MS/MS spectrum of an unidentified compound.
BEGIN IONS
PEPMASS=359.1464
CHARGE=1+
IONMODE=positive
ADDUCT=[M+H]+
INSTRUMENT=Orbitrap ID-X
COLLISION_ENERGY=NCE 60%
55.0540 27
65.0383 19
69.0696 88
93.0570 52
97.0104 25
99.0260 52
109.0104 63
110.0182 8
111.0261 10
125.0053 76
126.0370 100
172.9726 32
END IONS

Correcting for [M+H]+, the parent compound comes out at 359.1464 - 1.0073 = 358.1391 Da.
Filtering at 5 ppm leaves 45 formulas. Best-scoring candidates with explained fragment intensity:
C16H24ClFN4S -0.8 ppm, 80%
C14H20F2N6OS +1.1 ppm, 94%
C16H26N2O3S2 +1.8 ppm, 100%
C11H21F3N6O2S -2.1 ppm, 94%
C12H25F2N4O2PS -3.5 ppm, 94%
The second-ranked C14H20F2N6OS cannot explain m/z 172.9726, whereas C16H26N2O3S2 assigns it as C6H5O2S2+.
Note: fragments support C16H26N2O3S2 best. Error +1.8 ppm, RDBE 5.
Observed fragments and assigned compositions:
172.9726 C6H5O2S2+, loss of C10H22N2O
126.0370 C6H8NS+, loss of C10H19NO3S
111.0261 C6H7S+, loss of C10H20N2O3S
109.0104 C6H5S+, loss of C10H22N2O3S
99.0260 C5H7S+, loss of C11H20N2O3S
97.0104 C5H5S+, loss of C11H22N2O3S
69.0696 C5H9+, loss of C11H18N2O3S2
65.0383 C5H5+, loss of C11H22N2O3S2
55.0540 C4H7+, loss of C12H20N2O3S2
Q: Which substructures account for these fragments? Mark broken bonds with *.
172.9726 *CCc1ccc(S(*)(=O)=O)s1
126.0370 *NCCc1ccc(*)s1
111.0261 *CCc1ccc(*)s1
109.0104 *CCc1ccc(*)s1
Compound: C(Cc1ccc(S(=O)(=O)NC2CCCCCCC2)s1)NC(C)=O; Formula: C16H26N2O3S2
